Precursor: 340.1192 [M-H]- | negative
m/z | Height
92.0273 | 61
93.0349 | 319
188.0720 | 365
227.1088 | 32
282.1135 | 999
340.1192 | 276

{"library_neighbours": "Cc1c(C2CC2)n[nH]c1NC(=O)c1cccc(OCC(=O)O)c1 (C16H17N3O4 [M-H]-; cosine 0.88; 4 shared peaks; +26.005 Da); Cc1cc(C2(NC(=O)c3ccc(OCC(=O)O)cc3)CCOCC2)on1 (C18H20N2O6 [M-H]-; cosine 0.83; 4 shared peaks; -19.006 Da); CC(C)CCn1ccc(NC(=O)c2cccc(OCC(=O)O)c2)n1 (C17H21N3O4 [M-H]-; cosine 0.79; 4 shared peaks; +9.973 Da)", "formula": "C19H19NO5", "fragments": "282.1135 C17H16NO3-, 188.0720 C11H10NO2-, 93.0349 C6H5O-, 92.0273 C6H4O-", "rdbe": "11", "smiles": "O=C(O)COc1cccc(C(=O)N2CCC(Oc3ccccc3)C2)c1", "instrument": "Bruker timsTOF Pro 2", "collision_energy": "stepped 20/40/60 eV", "ccs": "180.0"}
